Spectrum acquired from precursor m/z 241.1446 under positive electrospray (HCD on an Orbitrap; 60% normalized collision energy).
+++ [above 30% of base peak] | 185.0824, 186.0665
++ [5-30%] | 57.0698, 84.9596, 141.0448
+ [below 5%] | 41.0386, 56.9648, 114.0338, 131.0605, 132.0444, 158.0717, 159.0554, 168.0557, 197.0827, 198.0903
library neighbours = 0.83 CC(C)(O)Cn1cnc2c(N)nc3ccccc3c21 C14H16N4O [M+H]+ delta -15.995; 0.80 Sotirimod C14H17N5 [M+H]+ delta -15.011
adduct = [M+H]+
candidate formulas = C10H21FO5 (+0.1 ppm), C14H16N4 (-0.7 ppm), C13H20O4 (+4.8 ppm); 4 CHNOPSFCl formulas within 5 ppm
formula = C14H16N4
fragments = 185.0824 C10H9N4+; 168.0557 C10H6N3+; 57.0698 C4H9+; 41.0386 C3H5+
diagnostic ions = 57.0698 = butyl cation
rdbe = 9
class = Imidazoquinolines
name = Imiquimod
smiles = C(C(C)C)n1cnc2c(N)nc3ccccc3c21
